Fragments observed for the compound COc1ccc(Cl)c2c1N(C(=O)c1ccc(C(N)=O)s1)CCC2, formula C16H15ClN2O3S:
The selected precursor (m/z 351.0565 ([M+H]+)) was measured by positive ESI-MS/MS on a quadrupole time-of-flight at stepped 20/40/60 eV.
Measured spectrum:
+++ (above 30% of base peak): m/z 153.996 [C6H4NO2S+] 110.990 [C5H3OS+]
++ (5-30%): m/z 82.996 [C4H3S+]
Collision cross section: 241.6
